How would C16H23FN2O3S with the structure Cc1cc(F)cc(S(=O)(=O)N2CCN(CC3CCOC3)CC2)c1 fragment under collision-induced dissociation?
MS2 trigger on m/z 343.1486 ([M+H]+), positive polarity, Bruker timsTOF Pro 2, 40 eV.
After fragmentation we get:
343.150 / 7 C16H24FN2O3S+
271.092 / 36 C12H16FN2O2S+
169.134 / 4 C9H17N2O+
128.108 / 2 C7H14NO+
99.093 / 100 C5H11N2+
97.078 / 8 C5H9N2+
84.069 / 2 C4H8N2+
83.061 / 2 C4H7N2+
